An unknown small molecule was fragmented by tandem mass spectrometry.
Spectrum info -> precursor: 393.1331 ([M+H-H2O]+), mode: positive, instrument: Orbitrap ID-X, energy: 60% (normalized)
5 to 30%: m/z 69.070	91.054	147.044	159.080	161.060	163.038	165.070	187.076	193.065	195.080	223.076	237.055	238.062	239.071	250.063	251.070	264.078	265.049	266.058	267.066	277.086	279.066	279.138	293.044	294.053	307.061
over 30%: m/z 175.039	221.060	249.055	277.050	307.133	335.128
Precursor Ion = C23H21O6+
Fragments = 335.128 C21H19O4+; 307.133 C20H19O3+; 279.066 C17H11O4+; 277.050 C17H9O4+; 251.070 C16H11O3+; 249.055 C16H9O3+; 221.060 C15H9O2+; 175.039 C10H7O3+
Diagnostic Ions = 69.070 = prenyl cation
Formula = C23H22O7
Groups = ketone, alcohol, methoxy, benzene ring, prenyl
Name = Usararotenoid C
Smiles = COc1ccc2c(c1CC=C(C)C)OC1COc3cc4c(cc3C1(O)C2=O)OCO4
